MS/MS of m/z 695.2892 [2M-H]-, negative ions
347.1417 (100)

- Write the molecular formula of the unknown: C18H21FN2O4
- Which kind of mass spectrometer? Bruker timsTOF Pro 2
- Collision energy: 20 eV
- Collision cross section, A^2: 245.4
